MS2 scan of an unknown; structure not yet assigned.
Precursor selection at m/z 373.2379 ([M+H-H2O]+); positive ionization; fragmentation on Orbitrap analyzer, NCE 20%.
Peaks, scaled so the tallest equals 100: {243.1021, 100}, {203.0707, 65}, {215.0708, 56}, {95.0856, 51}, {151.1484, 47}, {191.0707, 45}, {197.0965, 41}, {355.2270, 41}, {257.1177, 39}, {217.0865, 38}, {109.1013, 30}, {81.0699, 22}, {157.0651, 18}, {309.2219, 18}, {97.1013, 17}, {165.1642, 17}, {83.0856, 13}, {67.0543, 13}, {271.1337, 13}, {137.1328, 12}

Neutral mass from [M+H-H2O]+: 373.2379 + 17.0033 = 390.2412 Da.
At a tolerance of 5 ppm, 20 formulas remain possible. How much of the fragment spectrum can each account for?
C23H34O5 +1.4 ppm, 100%
C21H36F2O2S +2.0 ppm, 89%
C13H32F2N6O5 +2.5 ppm, 40%
C18H35ClN4O3 +3.6 ppm, 89%
C21H31FN4O2 -4.9 ppm, 43%
m/z 309.2219 -> C22H29O+ (from C23H34O5); no match within C21H36F2O2S.
The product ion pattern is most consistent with C23H34O5 (mass error +1.4 ppm, RDBE 7).
Main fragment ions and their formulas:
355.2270 C23H31O3+, loss of water (H2O)
257.1177 C16H17O3+, loss of C7H16O
243.1021 C15H15O3+, loss of C8H18O
215.0708 C13H11O3+, loss of C10H22O
203.0707 C12H11O3+, loss of C11H22O
197.0965 C14H13O+, loss of C9H20O3
191.0707 C11H11O3+, loss of C12H22O
151.1484 C11H19+, loss of C12H14O4
95.0856 C7H11+, loss of C16H22O4
Fragment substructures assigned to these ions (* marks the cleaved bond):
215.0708 *CC1Cc2c(cccc2OCC(=O)O)CC1*
203.0707 *C1Cc2cccc(OCC(=O)O)c2CC1*
197.0965 *CC1C(O)CC2Cc3c(*)cccc3CC21
95.0856 *CC(*)CCCCC
Likely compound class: Benzenoids > Benzene and substituted derivatives > Phenoxyacetic acid derivatives
Identification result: Treprostinil (C23H34O5) with SMILES CCCCCC(O)CCC1C(O)CC2Cc3c(cccc3OCC(=O)O)CC21.
